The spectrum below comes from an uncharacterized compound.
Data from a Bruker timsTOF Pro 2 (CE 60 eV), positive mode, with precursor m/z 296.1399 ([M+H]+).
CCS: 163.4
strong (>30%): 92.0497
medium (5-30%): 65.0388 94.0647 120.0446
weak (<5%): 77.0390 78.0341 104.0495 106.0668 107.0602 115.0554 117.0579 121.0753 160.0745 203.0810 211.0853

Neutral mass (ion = [M+H]+): 296.1399 - 1.0073 = 295.1326 Da.
Mass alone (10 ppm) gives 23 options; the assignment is C17H17N3O2, error +1.9 ppm, RDBE 11.
Peak-by-peak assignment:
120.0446 C7H6NO+, loss of C10H12N2O
94.0647 C6H8N+, loss of C11H10N2O2
92.0497 C6H6N+, loss of C11H12N2O2
78.0341 C5H4N+, loss of C12H14N2O2
Here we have 6-methyl-N-[4-(2-oxopyrrolidin-1-yl)phenyl]pyridine-3-carboxamide, C17H17N3O2, whose SMILES is Cc1ccc(C(=O)Nc2ccc(N3CCCC3=O)cc2)cn1.
